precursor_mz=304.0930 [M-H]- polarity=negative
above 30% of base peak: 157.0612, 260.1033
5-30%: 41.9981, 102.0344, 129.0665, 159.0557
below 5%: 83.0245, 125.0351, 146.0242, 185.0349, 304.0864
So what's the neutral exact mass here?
305.1012
Identify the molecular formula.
C14H15N3O5
Fragmentation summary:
260.1033 C13H14N3O3-; 159.0557 C9H7N2O-; 41.9981 CNO-
What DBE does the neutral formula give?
9
Top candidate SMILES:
COCCNC(=O)Cn1nc(C(=O)O)c2ccccc2c1=O
Which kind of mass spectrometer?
Orbitrap ID-X
Collision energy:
merged NCE 15/20/60
